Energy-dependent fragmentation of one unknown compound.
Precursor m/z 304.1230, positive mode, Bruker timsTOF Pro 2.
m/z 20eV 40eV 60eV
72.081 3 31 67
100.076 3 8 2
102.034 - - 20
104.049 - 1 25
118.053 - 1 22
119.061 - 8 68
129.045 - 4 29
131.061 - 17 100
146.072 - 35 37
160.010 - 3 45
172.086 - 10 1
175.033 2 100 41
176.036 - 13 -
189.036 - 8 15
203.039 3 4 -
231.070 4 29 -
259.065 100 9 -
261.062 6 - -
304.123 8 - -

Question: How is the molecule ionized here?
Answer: [M+H]+
Question: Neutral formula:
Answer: C14H17N5OS
Question: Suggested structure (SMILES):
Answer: CC(Sc1nnc2n(C)c3ccccc3n12)C(=O)N(C)C
